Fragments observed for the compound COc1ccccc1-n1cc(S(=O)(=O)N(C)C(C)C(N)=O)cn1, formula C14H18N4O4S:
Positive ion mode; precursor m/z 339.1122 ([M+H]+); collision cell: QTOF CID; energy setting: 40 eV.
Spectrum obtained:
dominant [>30%]: 237.0333, 173.0715, 134.0606, 115.0545 | intermediate [5-30%]: 175.0868, 121.0523, 120.0448, 91.0543
CCS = 176.7
